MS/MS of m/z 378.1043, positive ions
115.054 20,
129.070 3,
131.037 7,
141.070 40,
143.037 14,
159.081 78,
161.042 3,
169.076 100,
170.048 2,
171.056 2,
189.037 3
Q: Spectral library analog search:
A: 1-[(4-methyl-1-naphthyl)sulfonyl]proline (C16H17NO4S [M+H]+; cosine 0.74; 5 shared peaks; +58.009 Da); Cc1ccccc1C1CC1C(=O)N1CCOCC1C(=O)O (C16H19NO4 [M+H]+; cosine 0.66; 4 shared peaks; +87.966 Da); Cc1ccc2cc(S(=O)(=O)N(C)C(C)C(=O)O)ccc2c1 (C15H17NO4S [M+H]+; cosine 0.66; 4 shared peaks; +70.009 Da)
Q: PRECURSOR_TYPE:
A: [M+H]+
Q: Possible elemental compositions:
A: C18H20ClN3O2S (+1.5 ppm), C14H18F6NO2P (-2.4 ppm), C24H15N3S (-4.4 ppm), C13H20ClF4N3OS (+4.9 ppm); 64 CHNOPSFCl formulas within 5 ppm
Q: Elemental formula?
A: C18H20ClN3O2S
Q: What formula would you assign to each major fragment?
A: 143.037 C6H8ClN2+; 141.070 C11H9+; 131.037 C5H8ClN2+
Q: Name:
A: N-[2-(4-chloro-3,5-dimethyl-1H-pyrazol-1-yl)ethyl]-6-methyl-2-naphthalenesulfonamide
Q: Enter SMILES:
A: c1(C)nn(CCNS(=O)(=O)c2ccc3cc(C)ccc3c2)c(C)c1Cl
Q: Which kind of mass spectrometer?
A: Orbitrap ID-X
Q: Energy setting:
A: NCE 60%
